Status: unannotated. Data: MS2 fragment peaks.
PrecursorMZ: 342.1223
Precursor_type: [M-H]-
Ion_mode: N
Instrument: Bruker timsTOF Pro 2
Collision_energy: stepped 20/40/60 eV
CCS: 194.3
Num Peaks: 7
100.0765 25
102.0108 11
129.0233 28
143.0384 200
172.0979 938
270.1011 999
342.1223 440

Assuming [M-H]-, subtracting the adduct gives 342.1223 + 1.0073 = 343.1296 Da for the neutral.
Candidates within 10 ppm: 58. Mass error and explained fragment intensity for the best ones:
C14H22N3O5P -0.4 ppm, 100%
C15H22ClN3O4 -0.9 ppm, 100%
C16H17N5O4 +4.4 ppm, 100%
Fragment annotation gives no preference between C15H22ClN3O4 and C16H17N5O4; C15H22ClN3O4 is the formula (-0.9 ppm, RDBE 6).
Proposed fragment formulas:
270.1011 C12H17ClN3O2-, loss of C3H4O2
172.0979 C8H14NO3-, loss of C7H7ClN2O
143.0384 C6H8ClN2-, loss of C9H13NO4
Annotated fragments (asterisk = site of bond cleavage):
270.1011 *N(C(=O)Cn1nc(C)c(Cl)c1C)C1CCOCC1
172.0979 *N(CCC(=O)O)C1CCOCC1
143.0384 *Cn1nc(C)c(Cl)c1C
Everything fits Cc1nn(CC(=O)N(CCC(=O)O)C2CCOCC2)c(C)c1Cl, a C15H22ClN3O4 molecule.
